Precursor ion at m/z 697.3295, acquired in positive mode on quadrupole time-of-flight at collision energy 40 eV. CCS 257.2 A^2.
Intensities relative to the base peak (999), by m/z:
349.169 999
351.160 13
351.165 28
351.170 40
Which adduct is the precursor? [2M+H]+. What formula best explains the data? C17H24N4O2S.
